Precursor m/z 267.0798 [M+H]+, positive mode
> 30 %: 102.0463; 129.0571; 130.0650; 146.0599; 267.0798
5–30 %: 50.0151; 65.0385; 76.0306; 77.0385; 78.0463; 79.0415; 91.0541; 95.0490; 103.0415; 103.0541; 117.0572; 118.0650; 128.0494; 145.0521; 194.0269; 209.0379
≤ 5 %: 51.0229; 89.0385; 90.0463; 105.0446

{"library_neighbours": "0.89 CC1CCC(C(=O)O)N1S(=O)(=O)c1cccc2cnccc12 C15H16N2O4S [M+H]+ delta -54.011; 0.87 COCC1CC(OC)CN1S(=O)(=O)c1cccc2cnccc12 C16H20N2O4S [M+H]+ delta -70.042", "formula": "C12H14N2O3S", "precursor_ion": "C12H15N2O3S+", "diagnostic_ions": "77.0385 = phenyl", "smiles": "COCCNS(=O)(=O)c1cccc2cnccc12", "name": "N-(2-methoxyethyl)isoquinoline-5-sulfonamide", "instrument": "Orbitrap ID-X, MSn scans merged into one pseudo-MS2", "collision_energy": "NCE 20/40/45/60 merged"}
